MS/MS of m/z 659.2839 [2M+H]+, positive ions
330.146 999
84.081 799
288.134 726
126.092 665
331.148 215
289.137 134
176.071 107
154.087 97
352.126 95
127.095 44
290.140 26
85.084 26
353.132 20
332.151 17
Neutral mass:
329.1376
Which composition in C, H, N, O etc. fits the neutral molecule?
C17H19N3O4
What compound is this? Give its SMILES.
o1nc(-c2ccc3c(c2)OCCO3)nc1C1(C)CCN(C(C)=O)C1
Instrument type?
Bruker timsTOF Pro 2
Which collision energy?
40 eV
CCS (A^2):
239.4
